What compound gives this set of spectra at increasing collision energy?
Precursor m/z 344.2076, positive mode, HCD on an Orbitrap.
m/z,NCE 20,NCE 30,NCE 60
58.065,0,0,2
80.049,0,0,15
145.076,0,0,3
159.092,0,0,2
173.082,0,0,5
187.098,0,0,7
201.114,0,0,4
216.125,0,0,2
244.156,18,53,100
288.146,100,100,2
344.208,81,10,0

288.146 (C14H18N5O2+) is most intense at low collision energy but is overtaken by 244.156 (C13H18N5+) at high collision energy.
1. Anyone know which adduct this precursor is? [M+H]+
2. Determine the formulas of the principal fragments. 288.146 C14H18N5O2+; 244.156 C13H18N5+; 80.049 C5H6N+
3. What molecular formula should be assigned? C18H25N5O2
4. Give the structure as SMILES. CC(C)(C)OC(=O)N1CCCN(c2cc(-c3ccncc3)[nH]n2)CC1
